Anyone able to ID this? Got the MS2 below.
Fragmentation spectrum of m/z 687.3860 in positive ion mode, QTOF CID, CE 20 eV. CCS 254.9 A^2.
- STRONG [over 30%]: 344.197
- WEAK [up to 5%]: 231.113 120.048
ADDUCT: [2M+H]+
FORMULA: C19H25N3O3
SMILES: CC(C)(C)Cn1c(=O)[nH]c2cccc(C(=O)N3CCC4(COC4)C3)c21
